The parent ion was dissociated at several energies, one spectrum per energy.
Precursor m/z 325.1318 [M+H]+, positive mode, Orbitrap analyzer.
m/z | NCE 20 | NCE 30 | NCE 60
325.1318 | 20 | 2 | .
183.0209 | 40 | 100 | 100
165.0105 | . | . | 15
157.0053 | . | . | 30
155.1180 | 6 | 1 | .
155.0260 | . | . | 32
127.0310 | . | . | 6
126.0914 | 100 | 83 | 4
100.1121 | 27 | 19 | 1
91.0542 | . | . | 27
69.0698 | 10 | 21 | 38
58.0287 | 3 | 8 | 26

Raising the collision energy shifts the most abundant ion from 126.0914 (C7H12NO+) to 183.0209 (C9H8ClO2+).
{"formula": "C16H21ClN2O3", "smiles": "CN(C(=O)NCc1cc(Cl)c2c(c1)OCCO2)C1CCCC1"}
